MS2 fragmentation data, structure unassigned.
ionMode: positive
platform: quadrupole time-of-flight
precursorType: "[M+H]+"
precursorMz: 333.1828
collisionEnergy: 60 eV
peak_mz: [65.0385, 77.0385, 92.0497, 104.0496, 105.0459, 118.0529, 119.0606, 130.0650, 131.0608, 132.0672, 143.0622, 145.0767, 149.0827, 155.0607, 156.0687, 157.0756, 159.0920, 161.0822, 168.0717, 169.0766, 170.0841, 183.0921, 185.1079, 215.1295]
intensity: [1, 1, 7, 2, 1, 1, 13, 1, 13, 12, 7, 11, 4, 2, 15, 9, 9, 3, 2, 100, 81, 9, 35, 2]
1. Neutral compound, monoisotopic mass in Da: 332.1749
2. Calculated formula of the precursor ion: C19H21N6+
3. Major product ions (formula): 185.1079 C12H13N2+; 170.0841 C11H10N2+; 169.0766 C11H9N2+; 156.0687 C10H8N2+; 145.0767 C9H9N2+; 132.0672 C8H8N2+; 131.0608 C8H7N2+; 119.0606 C7H7N2+
4. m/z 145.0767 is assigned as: C9H9N2+
5. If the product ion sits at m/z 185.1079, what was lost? C7H8N4
6. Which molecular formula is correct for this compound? C19H20N6
7. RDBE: 13
8. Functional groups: aniline nitrogen, nitrile, benzene ring, piperidine, imidazole
9. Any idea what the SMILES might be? Cc1nnc(N2CCCC(c3nc4ccccc4[nH]3)C2)c(C#N)c1C
